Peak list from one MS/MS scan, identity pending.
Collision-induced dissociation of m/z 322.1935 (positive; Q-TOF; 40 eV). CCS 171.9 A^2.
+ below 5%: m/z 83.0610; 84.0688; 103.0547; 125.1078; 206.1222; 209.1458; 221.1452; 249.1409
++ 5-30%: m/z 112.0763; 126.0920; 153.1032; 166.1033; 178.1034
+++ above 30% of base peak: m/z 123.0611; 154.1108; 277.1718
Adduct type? [M+H]+. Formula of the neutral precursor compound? C17H24FN3O2. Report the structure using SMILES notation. Cc1ccc(F)c(CN2CCN(C3(C(N)=O)CCOC3)CC2)c1.
